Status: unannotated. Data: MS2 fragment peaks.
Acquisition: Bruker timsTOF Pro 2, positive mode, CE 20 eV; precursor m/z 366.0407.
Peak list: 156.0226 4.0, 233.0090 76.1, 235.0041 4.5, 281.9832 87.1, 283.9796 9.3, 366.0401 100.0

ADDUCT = [M+Na]+
FORMULA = C15H15F2NO2S2
SMILES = O=S(Cc1nc(-c2c(F)cccc2F)cs1)C1CCOCC1
NAME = 4-(2,6-difluorophenyl)-2-[(oxane-4-sulfinyl)methyl]-1,3-thiazole
